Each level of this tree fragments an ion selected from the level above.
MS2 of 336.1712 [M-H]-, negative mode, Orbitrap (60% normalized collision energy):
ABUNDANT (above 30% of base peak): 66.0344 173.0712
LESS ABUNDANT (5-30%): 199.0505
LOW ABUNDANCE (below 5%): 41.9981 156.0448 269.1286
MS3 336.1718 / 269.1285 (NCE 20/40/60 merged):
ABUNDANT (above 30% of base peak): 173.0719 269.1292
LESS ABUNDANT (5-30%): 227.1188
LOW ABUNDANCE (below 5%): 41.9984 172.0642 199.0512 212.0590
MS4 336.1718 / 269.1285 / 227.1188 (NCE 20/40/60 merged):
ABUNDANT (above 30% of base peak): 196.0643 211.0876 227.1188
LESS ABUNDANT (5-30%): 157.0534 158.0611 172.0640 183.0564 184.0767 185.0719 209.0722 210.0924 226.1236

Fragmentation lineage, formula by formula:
C20H22N3O2-, minus C4H5N gives C16H17N2O2-, minus C2H2O gives C14H15N2O-
What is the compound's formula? C20H23N3O2
Deduced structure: Cc1cc(=O)[nH]c2cc(NC(=O)C(CC(C)C)n3cccc3)ccc12
